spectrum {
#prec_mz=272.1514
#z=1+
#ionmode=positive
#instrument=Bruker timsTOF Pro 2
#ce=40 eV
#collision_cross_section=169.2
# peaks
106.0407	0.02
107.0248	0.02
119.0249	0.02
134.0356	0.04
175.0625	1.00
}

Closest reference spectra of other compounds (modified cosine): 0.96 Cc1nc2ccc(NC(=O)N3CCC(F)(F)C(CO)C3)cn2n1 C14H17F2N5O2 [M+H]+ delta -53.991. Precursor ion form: [M+H]+. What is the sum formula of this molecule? C14H17N5O. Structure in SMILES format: Cc1nc2ccc(NC(=O)N3CCC34CCC4)cn2n1.
